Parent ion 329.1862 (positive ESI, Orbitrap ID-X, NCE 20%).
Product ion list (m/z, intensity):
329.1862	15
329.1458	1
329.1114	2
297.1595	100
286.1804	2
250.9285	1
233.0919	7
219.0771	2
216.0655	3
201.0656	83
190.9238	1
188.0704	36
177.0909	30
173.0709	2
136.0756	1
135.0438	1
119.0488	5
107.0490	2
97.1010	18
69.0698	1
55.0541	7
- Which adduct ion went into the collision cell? [M+H]+
- What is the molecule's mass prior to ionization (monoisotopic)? 328.1787
- Assigned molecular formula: C19H24N2O3
- Give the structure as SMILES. COC(=O)c1cn(CC(=O)NC2CCCCCC2)c2ccccc12
